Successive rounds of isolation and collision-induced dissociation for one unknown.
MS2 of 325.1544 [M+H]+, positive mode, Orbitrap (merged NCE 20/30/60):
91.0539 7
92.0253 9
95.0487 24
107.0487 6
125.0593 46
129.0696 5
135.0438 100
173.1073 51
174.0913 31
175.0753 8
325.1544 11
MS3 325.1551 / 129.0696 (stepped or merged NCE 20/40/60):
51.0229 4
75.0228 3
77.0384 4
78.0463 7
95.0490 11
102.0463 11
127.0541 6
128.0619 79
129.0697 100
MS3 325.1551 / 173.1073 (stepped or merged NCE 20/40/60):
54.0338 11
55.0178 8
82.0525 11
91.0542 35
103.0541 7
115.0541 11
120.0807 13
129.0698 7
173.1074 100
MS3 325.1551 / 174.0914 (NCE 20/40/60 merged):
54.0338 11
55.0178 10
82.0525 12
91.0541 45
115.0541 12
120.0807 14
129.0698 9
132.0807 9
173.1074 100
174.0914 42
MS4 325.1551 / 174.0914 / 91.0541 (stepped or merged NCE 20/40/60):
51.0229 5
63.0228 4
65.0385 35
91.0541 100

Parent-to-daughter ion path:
C19H21N2O3+, minus C9H12N2O3 gives C10H9+
C19H21N2O3+, minus C8H8O3 gives C11H13N2+
C19H21N2O3+, minus C8H9NO2 gives C11H12NO+, minus C4H5NO gives C7H7+
Question: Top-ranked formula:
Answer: C19H20N2O3
Question: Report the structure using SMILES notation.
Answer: COc1cccc(C(=O)NC2CCC(=O)NC2c2ccccc2)c1
